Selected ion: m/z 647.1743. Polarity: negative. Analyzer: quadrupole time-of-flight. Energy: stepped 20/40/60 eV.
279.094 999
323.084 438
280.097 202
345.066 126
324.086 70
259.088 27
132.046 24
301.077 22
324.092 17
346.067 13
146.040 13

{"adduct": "[2M-H]-", "neutral_mass": "324.0910", "formula": "C18H13FN2O3", "groups": "carboxylic acid, amide, benzene ring, pyridine, aryl fluoride", "smiles": "O=C(O)Cc1cccc(NC(=O)c2cc(F)cc3cccnc23)c1"}
